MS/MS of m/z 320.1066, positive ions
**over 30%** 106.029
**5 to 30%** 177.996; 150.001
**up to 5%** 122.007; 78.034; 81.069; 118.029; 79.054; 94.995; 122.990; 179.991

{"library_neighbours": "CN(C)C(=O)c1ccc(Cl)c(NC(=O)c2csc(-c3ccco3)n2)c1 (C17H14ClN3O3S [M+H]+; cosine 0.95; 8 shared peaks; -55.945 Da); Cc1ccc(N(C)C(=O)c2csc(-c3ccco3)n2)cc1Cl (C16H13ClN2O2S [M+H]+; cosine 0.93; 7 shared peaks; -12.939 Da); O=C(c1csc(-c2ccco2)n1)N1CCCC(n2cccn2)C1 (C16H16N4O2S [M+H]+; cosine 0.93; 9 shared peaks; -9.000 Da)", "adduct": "[M+H]+", "neutral_mass": "319.0991", "formula": "C15H17N3O3S", "smiles": "CC1CCC(C(N)=O)CN1C(=O)c1csc(-c2ccco2)n1", "instrument": "Bruker timsTOF Pro 2", "collision_energy": "60 eV", "ccs": "168.9"}
